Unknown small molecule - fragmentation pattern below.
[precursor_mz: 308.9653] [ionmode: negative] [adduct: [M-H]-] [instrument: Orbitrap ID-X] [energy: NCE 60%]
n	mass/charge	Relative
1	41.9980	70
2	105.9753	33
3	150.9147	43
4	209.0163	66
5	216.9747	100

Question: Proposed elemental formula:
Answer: C13H8Cl2N2OS
Question: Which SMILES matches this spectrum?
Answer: c1ccc(Cl)c(C2=NCC(=O)Nc3sc(Cl)cc32)c1
